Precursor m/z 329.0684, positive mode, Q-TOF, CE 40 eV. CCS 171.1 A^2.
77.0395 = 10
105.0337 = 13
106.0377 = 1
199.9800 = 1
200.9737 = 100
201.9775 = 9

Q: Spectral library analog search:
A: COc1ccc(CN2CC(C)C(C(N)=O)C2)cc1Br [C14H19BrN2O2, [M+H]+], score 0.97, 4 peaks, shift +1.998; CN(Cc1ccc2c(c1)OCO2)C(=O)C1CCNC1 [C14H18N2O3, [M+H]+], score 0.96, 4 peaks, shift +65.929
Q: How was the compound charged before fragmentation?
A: [M+H]+
Q: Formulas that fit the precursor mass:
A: C17H13ClN2O3 (-1.1 ppm), C13H17ClF3O2P (+1.4 ppm), C8H15F3O10 (-1.9 ppm), C9H17ClF4N2O2S (-7.4 ppm); 92 CHNOPSFCl formulas within 10 ppm
Q: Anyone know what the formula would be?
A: C17H13ClN2O3
Q: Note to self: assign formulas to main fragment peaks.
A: 105.0337 C7H5O+; 77.0395 C6H5+
Q: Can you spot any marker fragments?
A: 105.0337 = benzoyl; 77.0395 = phenyl
Q: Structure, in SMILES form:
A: CNC(=O)c1ccc(NC(=O)c2coc3ccccc23)c(Cl)c1
